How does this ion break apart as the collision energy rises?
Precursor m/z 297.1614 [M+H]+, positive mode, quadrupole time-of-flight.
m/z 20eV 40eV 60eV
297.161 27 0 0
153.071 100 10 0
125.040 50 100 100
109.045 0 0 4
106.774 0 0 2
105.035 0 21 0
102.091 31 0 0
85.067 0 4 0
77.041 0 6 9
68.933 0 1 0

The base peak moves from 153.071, C9H10FO+, at the lowest energy to 125.040, C7H6FO+, at the highest.
What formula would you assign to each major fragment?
153.071 C9H10FO+, 125.040 C7H6FO+, 102.091 C5H12NO+
Top-ranked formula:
C15H21FN2O3
Structure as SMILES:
CCOc1ccc(CNC(=O)NCC2CCOC2)cc1F
Chemical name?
1-[(4-ethoxy-3-fluorophenyl)methyl]-3-[(oxolan-3-yl)methyl]urea
